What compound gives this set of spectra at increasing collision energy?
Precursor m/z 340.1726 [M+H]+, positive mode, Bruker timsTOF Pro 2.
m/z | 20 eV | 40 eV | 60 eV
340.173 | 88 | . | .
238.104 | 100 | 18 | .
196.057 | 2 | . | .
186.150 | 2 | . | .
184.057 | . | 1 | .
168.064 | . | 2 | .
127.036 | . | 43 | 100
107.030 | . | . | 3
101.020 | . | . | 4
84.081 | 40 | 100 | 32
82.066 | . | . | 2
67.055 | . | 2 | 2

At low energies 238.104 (C13H14F2NO+) dominates the spectrum; 127.036 (C7H5F2+) does so at high energies.
FRAGMENTS	238.104 C13H14F2NO+, 127.036 C7H5F2+, 84.081 C5H10N+
FORMULA	C18H23F2NO3
SMILES	O=C(Cc1ccc(F)c(F)c1)N1CCC(OCC2CCOC2)CC1
NAME	2-(3,4-difluorophenyl)-1-{4-[(oxolan-3-yl)methoxy]piperidin-1-yl}ethan-1-one
